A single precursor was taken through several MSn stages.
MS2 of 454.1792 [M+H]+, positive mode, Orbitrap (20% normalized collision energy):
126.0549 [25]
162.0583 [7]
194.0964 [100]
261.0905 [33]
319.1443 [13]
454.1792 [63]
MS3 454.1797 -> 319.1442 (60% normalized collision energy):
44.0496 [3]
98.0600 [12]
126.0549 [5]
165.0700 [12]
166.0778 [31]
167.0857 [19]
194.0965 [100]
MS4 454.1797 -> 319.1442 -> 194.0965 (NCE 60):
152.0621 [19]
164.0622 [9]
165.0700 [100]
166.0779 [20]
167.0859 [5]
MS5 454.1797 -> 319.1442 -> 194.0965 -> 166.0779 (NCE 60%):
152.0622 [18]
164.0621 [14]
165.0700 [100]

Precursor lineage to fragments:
C24H28N3O4S+ -(C4H9NO2S)-> C20H19N2O2+ -(C6H7NO2)-> C14H12N+ -(CH2N)-> C13H10+
{"formula": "C24H27N3O4S", "smiles": "O=C(NCCN1CCS(=O)(=O)CC1)C1CC(=O)N(c2ccc3c(c2)Cc2ccccc2-3)C1"}
